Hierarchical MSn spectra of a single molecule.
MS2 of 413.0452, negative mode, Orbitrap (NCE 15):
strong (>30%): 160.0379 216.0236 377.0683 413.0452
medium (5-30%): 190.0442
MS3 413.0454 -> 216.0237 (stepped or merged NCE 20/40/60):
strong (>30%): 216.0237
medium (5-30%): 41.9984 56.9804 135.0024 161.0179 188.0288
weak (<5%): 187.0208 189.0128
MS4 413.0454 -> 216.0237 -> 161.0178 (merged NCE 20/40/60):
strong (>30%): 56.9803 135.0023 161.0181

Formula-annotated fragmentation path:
C17H13ClF3N4OS- -(C7H7ClF3N)-> C10H6N3OS- -(C2HNO)-> C8H5N2S-
Ion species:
[M+Cl]-
Which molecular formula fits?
C17H13F3N4OS
Structural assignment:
O=C(NCc1nccnc1-c1ccsc1)Nc1ccc(C(F)(F)F)cc1
